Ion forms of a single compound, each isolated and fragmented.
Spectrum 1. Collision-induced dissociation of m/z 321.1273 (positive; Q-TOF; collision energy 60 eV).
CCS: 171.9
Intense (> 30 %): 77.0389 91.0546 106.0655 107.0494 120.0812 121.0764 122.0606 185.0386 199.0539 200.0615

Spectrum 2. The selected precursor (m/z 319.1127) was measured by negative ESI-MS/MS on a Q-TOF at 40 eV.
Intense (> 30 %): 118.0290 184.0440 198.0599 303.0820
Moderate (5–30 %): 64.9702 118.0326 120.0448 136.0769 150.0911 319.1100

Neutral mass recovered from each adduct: 320.1200 from 321.1273 as [M+H]+; 320.1200 from 319.1127 as [M-H]-.
formula: C16H20N2O3S
fragments: from the [M-H]- precursor, 198.0599 C9H12NO2S-; 184.0440 C8H10NO2S-; 120.0448 C7H6NO-; 64.9702 HO2S-
smiles: Cc1ccc(S(=O)(=O)NCc2ccc(O)cc2)cc1N(C)C
